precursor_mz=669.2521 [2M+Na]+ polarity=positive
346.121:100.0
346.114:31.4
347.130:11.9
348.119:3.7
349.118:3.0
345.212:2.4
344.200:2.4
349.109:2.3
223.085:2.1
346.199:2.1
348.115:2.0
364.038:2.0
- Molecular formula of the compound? C15H21N3O3S
- Proposed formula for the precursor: C30H42N6NaO6S2+
- How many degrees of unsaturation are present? 7
- Inferred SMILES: CC(=O)N1CCN(C(=O)CCNC(=O)c2sccc2C)CC1
- Instrument: Bruker timsTOF Pro 2
- Which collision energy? 60 eV
- Collision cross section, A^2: 244.8
